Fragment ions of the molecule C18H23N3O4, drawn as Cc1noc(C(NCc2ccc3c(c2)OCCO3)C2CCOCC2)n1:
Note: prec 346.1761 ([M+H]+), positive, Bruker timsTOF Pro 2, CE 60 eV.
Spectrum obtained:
77.0388 = 528 | 91.0539 = 107 | 93.0706 = 171 | 105.0339 = 282 | 121.0652 = 245 | 123.0452 = 487 | 131.0497 = 123 | 149.0600 = 1000
